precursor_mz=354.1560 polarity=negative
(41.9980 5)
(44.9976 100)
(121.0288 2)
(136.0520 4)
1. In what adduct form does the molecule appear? [M+HCOO]-
2. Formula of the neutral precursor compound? C16H23NO5
3. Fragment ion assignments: 41.9980 CNO-
4. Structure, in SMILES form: COc1ccc(CC(=O)NCC2(O)CCOCC2)cc1OC
5. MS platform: Orbitrap ID-X
6. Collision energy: 60% (normalized)
